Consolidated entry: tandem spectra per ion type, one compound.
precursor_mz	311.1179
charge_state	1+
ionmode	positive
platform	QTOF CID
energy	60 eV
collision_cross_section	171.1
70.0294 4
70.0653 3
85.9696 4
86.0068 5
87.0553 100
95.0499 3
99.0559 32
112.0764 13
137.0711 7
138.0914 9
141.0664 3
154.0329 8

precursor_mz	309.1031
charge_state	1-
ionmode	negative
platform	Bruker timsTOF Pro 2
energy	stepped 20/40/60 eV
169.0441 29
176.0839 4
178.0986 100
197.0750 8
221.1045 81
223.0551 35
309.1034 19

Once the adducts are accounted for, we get 310.1106 from 311.1179 as [M+H]+; 310.1104 from 309.1031 as [M-H]-.
Formula: C13H18N4O3S
Fragments: from the [M-H]- precursor, 223.0551 C10H11N2O2S-; 197.0750 C9H13N2OS-; 169.0441 C7H9N2OS-
Smiles: CCCc1cc(O)nc(SC(C)C(=O)N2CCNC2=O)n1
Name: 1-{2-[(4-hydroxy-6-propylpyrimidin-2-yl)sulfanyl]propanoyl}imidazolidin-2-one
